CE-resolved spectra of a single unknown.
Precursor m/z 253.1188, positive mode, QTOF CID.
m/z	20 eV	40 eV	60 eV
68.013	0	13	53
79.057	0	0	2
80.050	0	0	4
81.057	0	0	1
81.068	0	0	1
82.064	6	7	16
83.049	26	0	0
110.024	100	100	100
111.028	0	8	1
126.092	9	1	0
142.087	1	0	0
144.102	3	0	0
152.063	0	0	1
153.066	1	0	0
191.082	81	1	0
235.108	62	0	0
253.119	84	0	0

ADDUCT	[M+H]+
FRAGMENTS	235.108 C12H15N2O3+, 191.082 C10H11N2O2+, 110.024 C5H4NO2+, 83.049 C5H7O+, 82.064 C5H8N+, 68.013 C3H2NO+
FORMULA	C12H16N2O4
SMILES	C1(CC(=O)O)CCN(C(=O)c2ncoc2C)CC1
NAME	2-[1-(5-methyl-1,3-oxazole-4-carbonyl)piperidin-4-yl]acetic acid
